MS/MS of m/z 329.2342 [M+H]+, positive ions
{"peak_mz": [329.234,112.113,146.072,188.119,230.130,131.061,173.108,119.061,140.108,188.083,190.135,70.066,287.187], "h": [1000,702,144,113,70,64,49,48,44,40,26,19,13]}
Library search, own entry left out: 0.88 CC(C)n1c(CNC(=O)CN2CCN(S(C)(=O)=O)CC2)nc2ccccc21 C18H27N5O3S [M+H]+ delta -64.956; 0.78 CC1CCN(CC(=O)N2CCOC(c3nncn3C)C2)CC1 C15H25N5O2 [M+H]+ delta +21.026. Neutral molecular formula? C19H28N4O. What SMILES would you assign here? C1CN(CC(=O)NCc2nc3ccccc3n2C(C)C)CCC1C. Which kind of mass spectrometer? Bruker timsTOF Pro 2. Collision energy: stepped 20/40/60 eV. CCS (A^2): 186.8.
